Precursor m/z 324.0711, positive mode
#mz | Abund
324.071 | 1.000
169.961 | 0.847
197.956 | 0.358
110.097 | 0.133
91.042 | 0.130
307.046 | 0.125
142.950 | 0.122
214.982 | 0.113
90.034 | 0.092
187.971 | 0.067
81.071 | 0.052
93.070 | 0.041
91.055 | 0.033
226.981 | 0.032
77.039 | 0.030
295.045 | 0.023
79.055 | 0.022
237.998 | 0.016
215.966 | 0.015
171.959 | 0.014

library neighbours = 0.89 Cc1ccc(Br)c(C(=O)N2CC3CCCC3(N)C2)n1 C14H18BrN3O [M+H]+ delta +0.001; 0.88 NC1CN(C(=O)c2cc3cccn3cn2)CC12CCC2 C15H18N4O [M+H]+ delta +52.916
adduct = [M+H]+
formula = C14H18BrN3O
neutral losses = H3N (ammonia) to 307.046
rdbe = 7
smiles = Cc1ccc(Br)c(C(=O)N2CC(N)C3(CCC3)C2)n1
instrument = Bruker timsTOF Pro 2
collision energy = 20/40/60 eV combined
ccs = 164.4
